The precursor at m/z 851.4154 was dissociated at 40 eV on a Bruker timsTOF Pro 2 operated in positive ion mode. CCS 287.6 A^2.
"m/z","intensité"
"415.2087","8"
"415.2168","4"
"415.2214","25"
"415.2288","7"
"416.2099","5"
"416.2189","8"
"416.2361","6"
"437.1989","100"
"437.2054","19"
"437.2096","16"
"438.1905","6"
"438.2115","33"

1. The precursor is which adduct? [2M+Na]+
2. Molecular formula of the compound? C24H28F2N2O2
3. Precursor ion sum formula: C48H56F4N4NaO4+
